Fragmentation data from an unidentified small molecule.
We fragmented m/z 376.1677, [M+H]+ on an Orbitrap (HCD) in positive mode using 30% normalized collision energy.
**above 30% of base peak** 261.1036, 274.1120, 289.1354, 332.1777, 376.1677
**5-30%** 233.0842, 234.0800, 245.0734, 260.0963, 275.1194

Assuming [M+H]+, what neutral mass results? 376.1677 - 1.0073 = 375.1604 Da.
Formula: C19H22FN3O4, +2.6 ppm, RDBE 10 (one of 41 candidates at 5 ppm).
So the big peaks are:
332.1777 C18H23FN3O2+, loss of carbon dioxide (CO2)
289.1354 C16H18FN2O2+, loss of C3H5NO2
275.1194 C15H16FN2O2+, loss of C4H7NO2
274.1120 C15H15FN2O2+, loss of C4H8NO2
261.1036 C14H14FN2O2+, loss of C5H9NO2
260.0963 C14H13FN2O2+, loss of C5H10NO2
233.0842 C13H12FNO2+, loss of C6H11N2O2
On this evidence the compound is Gatifloxacin (C19H22FN3O4), SMILES COc1c(N2CCNC(C)C2)c(F)cc2c(=O)c(C(=O)O)cn(C3CC3)c12.
